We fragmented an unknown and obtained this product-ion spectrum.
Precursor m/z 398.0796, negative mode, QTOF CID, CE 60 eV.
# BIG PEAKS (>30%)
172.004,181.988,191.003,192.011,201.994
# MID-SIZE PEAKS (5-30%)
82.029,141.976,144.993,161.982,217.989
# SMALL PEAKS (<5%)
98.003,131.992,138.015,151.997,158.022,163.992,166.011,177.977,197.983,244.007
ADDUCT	[M-H]-
FRAGMENTS	201.994 C8H3F3NS-; 181.988 C8H2F2NS-; 82.029 C4H4NO-
FORMULA	C17H16F3N3O3S
SMILES	Cc1cc(CN(C)C(=O)CC2Sc3ccc(C(F)(F)F)cc3NC2=O)no1
